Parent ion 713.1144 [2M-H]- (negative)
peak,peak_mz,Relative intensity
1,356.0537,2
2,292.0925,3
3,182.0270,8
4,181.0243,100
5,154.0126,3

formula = C14H16FN3O3S2
smiles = s1c(NC(=O)NC2(C)CCS(=O)(=O)C2)nc2cc(F)c(C)cc12
instrument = Bruker timsTOF Pro 2
collision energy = 60 eV
ccs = 264.1
